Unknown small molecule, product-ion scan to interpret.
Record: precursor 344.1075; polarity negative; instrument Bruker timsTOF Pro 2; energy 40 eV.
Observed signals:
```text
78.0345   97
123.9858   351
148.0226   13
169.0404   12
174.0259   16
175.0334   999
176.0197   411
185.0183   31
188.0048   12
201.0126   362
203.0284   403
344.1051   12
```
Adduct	[M-H]-
Formula	C17H19N3O3S
Smiles	O=C(Nc1ccsc1C(=O)NC1CCCOCC1)c1ccncc1
Name	N-{2-[(oxepan-4-yl)carbamoyl]thiophen-3-yl}pyridine-4-carboxamide
